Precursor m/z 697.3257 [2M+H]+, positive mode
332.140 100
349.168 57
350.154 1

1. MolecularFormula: C20H20N4O2
2. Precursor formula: C40H41N8O4+
3. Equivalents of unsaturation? 13
4. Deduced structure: NC(=O)c1cn(CC(=O)N2CCCC2c2cccnc2)c2ccccc12
5. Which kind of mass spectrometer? Bruker timsTOF Pro 2
6. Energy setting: stepped 20/40/60 eV
7. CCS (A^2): 265.1
